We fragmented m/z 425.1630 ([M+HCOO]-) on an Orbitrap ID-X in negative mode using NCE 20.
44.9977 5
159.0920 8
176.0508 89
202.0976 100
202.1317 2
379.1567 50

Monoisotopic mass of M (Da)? 380.1649
Formula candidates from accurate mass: C21H21FN4O2 (-0.1 ppm), C17H26F2O7 (+0.4 ppm), C18H30F2O2S2 (-1.9 ppm); 47 CHNOPSFCl formulas within 5 ppm
From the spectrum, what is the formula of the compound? C21H21FN4O2
Annotated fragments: 379.1567 C21H20FN4O2-; 202.0976 C11H12N3O-; 159.0920 C10H11N2-
Losses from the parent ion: CH2O2 (formic acid from the adduct) to 379.1567
Functional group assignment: lactam, urea, benzene ring, indole, aryl fluoride
Inferred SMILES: O=C(NCCc1c[nH]c2ccccc12)NC1CC(=O)N(c2ccc(F)cc2)C1
